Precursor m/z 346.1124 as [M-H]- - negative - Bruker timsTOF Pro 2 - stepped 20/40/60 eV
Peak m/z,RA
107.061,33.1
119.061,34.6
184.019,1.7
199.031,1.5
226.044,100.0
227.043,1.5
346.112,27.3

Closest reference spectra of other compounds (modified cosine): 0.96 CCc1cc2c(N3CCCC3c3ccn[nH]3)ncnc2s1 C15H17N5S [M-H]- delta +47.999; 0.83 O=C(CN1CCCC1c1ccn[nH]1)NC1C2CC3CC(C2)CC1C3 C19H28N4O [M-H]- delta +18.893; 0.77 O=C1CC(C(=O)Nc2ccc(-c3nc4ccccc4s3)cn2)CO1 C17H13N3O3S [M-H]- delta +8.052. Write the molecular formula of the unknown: C19H17N5S. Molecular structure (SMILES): c1cccc(-c2csc3ncnc(N4CCCC4c4ncc[nH]4)c23)c1.
